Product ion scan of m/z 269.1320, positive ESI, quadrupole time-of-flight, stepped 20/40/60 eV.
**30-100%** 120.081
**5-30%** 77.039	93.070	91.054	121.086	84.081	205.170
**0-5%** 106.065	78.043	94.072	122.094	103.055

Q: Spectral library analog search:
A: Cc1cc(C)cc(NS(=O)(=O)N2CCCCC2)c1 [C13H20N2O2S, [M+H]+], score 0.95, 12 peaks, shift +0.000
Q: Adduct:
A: [M+H]+
Q: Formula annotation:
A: C13H20N2O2S
Q: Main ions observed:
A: 120.081 C8H10N+, 93.070 C7H9+, 77.039 C6H5+
Q: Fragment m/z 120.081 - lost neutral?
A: C5H11NO2S
Q: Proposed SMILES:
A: Cc1ccc(NS(=O)(=O)N2CCCCC2)cc1C
Q: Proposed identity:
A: N-(3,4-dimethylphenyl)piperidine-1-sulfonamide
